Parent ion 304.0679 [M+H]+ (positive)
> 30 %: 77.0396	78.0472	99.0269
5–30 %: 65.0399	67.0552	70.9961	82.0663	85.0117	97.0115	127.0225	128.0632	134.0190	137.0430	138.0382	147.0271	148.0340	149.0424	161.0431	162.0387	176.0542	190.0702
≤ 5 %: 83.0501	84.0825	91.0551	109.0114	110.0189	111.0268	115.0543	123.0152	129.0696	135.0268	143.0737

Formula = C12H17NO4S2
Groups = carboxylic acid; sulfonamide; pyrrolidine; thiophene
Smiles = CCc1ccc(S(=O)(=O)N2CC(C)C(C(=O)O)C2)s1
Instrument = Bruker timsTOF Pro 2
Collision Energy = 60 eV
Ccs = 162.6
